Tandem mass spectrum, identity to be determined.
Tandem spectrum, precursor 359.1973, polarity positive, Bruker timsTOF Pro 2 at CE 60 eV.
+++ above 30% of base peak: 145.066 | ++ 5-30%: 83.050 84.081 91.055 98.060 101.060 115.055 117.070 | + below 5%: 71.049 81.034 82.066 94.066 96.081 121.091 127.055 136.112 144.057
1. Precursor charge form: [M+H]+
2. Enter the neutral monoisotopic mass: 358.1893
3. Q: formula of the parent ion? C20H27N2O4+
4. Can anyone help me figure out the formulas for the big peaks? 145.066 C10H9O+; 117.070 C9H9+; 115.055 C9H7+; 101.060 C5H9O2+; 98.060 C5H8NO+; 91.055 C7H7+; 84.081 C5H10N+; 83.050 C5H7O+
5. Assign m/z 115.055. C9H7+
6. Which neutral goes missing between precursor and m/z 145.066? C10H18N2O3
7. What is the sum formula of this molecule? C20H26N2O4
8. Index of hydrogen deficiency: 9
9. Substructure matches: urea; benzene ring; morpholine; furan
10. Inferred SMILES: C(=O)(NCc1c(C)oc2ccccc12)N1CC(C)(C)OC2(CCOC2)C1
